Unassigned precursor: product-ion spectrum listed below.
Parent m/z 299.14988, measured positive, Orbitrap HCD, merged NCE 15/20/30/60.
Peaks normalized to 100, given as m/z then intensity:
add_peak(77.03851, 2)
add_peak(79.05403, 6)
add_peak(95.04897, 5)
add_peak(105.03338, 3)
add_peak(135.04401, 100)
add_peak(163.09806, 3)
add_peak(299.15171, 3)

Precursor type [M+H]+; M(neutral) = 299.14988 - 1.0073 = 298.1426 Da.
Accurate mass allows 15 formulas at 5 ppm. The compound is C16H18N4O2 (-1.2 ppm, 10 rings plus double bonds).
Fragment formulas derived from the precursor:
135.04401 C8H7O2+, loss of C8H12N4; methylenedioxybenzyl or methoxybenzoyl
105.03338 C7H5O+, loss of C9H14N4O
95.04897 C6H7O+, loss of C10H12N4O
79.05403 C6H7+, loss of C10H12N4O2
Each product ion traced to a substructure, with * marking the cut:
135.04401 *Cc1ccc2c(c1)OCO2
The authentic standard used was piribedil, C16H18N4O2, SMILES c1cnc(N2CCN(Cc3ccc4c(c3)OCO4)CC2)nc1.
What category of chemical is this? Diazinanes / Piperazines
